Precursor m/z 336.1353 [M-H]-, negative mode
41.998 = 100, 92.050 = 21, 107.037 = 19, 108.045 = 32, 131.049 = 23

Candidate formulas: C19H19N3O3 (-0.2 ppm), C16H23ClF3NO (+1.6 ppm), C8H22ClF2N7O3 (-4.4 ppm); 24 CHNOPSFCl formulas within 5 ppm. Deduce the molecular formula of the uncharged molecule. C19H19N3O3. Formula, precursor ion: C19H18N3O3-. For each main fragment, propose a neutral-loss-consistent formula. 41.998 CNO-. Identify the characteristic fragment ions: 41.998 = cyanate. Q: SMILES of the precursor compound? O=C(NCCc1coc(-c2ccc(C)cc2)n1)c1ccc(=O)n(C)c1. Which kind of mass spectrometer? Orbitrap ID-X. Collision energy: NCE 60%.
